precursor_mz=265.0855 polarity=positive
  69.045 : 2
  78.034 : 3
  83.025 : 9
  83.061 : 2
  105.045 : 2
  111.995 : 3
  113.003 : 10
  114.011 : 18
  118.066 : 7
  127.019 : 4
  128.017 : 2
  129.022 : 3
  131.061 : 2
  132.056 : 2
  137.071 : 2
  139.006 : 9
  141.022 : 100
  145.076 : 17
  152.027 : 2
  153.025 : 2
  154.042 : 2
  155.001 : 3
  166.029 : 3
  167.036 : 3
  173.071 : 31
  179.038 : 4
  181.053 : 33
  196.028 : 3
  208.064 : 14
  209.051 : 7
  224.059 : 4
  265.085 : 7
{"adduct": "[M+H]+", "formula": "C12H13ClN4O", "fragments": "181.053 C9H10ClN2+, 145.076 C9H9N2+, 141.022 C6H6ClN2+, 114.011 C5H5ClN+, 83.025 C3H3N2O+", "rdbe": "8", "groups": "pyridine; pyrrolidine; aryl chloride", "smiles": "Cc1noc(C2CCN(c3ccncc3Cl)C2)n1", "instrument": "Bruker timsTOF Pro 2", "collision_energy": "40 eV", "ccs": "160.1"}
